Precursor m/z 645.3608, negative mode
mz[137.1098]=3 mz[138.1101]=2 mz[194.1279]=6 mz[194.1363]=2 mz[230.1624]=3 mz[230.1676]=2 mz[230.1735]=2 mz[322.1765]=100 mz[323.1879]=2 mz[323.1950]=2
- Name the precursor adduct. [2M-H]-
- Based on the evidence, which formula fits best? C16H25N3O4
- Formula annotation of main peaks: 322.1765 C16H24N3O4-, 137.1098 C8H13N2-
- Proposed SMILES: Cc1cc(C(=O)N(CC(=O)O)C2CCOCC2)nn1C(C)(C)C
- Instrument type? Bruker timsTOF Pro 2
- Energy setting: 40 eV
- Collision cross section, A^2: 254.3
